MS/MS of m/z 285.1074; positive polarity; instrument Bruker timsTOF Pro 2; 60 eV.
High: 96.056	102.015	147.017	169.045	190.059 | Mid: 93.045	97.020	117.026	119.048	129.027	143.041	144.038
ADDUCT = [M+H]+
FORMULA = C11H11F3N6
RDBE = 8
SMILES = Cc1nnc2n1CCN(c1nccc(C(F)(F)F)n1)C2
NAME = 2-{3-methyl-5H,6H,7H,8H-[1,2,4]triazolo[4,3-a]pyrazin-7-yl}-4-(trifluoromethyl)pyrimidine
